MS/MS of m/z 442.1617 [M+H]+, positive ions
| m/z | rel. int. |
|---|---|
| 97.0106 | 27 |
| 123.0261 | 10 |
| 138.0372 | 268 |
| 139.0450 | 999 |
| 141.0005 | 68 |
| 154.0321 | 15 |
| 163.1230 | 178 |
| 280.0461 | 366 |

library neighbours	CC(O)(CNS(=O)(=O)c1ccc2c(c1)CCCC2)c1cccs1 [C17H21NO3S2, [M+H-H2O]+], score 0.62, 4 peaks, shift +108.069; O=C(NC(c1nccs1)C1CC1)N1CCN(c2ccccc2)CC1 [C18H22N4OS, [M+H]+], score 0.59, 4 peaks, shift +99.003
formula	C23H27N3O2S2
smiles	CC(NS(=O)(=O)c1ccccc1)C(c1cccs1)N1CCN(c2ccccc2)CC1
instrument	Orbitrap ID-X
collision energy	30% (normalized)
